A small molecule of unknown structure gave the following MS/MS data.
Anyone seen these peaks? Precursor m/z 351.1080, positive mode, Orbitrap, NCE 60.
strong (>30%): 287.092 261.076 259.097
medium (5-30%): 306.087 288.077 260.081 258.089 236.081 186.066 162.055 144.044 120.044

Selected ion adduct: [M+H]+
From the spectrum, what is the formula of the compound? C18H14N4O4
Determine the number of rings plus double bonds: 14
What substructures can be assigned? carboxylic acid; aniline nitrogen; benzene ring; pyrimidine
Structure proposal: c1ccc(Nc2ccnc(Nc3cccc(C(=O)O)c3)n2)c(C(=O)O)c1
Library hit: Bisanilinopyrimidine, 3q
